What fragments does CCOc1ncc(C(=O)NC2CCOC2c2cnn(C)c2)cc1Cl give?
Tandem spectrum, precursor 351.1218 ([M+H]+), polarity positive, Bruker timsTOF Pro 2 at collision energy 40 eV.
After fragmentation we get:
BIG PEAKS (30-100%): 155.9854 | MID-SIZE PEAKS (5-30%): 127.9905,184.0170 | SMALL PEAKS (0-5%): 150.1032,168.1138
